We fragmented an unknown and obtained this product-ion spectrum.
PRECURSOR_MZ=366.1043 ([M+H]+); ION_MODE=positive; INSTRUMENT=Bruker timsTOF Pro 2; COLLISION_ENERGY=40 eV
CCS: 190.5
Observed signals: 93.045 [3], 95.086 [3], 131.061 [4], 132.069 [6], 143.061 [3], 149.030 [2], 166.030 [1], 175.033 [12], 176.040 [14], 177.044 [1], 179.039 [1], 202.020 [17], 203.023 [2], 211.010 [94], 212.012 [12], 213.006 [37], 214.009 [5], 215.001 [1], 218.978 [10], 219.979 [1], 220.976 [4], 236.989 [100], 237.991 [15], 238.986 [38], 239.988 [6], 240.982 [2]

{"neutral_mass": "365.0965", "fragments": "236.989 C10H6ClN2OS+; 218.978 C10H4ClN2S+; 211.010 C9H8ClN2S+; 176.040 C9H8N2S+; 175.033 C9H7N2S+; 95.086 C7H11+", "formula": "C17H20ClN3O2S", "rdbe": "9", "groups": "alcohol; urea; pyridine; thiophene; aryl chloride", "smiles": "O=C(Nc1cccnc1-c1ccc(Cl)s1)NC1CCC(CO)CC1", "name": "1-[2-(5-chlorothiophen-2-yl)pyridin-3-yl]-3-[(1s,4s)-4-(hydroxymethyl)cyclohexyl]urea"}
